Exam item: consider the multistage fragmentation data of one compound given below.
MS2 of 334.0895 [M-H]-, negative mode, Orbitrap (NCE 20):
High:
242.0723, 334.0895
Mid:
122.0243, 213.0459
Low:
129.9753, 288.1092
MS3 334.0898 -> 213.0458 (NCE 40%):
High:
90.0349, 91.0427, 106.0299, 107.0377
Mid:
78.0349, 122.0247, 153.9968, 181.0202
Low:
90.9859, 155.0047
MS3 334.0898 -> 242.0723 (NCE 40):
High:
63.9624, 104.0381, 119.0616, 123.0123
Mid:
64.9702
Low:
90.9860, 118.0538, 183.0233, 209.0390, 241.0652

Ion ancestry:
C12H20N3O4S2- -(C3H9N2OS)-> C9H11NO3S-
Elemental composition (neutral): C12H21N3O4S2. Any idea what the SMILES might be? CN=S(=O)(c1ccc(NS(=O)(=O)CCOC)cc1)N(C)C.
